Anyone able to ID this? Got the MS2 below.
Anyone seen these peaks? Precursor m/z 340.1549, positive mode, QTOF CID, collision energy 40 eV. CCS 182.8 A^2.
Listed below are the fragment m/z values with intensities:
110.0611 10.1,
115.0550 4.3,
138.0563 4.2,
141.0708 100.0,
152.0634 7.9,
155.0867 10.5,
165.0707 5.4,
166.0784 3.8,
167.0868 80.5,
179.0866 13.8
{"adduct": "[M+H]+", "formula": "C20H21NO4", "smiles": "O=C(O)C1CC(C(=O)N2CC(OCc3cccc4ccccc34)C2)C1"}
